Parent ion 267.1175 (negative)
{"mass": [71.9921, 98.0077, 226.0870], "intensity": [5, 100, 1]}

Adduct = [M-H]-
Neutral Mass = 268.1245
Formula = C13H20N2O2S
Smiles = N(CC1CCOC1C(C)C)C(=O)c1csnc1C
Name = 3-methyl-N-{[(2R,3R)-2-(propan-2-yl)oxolan-3-yl]methyl}-1,2-thiazole-4-carboxamide
Instrument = Bruker timsTOF Pro 2
Collision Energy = 40 eV
Ccs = 165.9
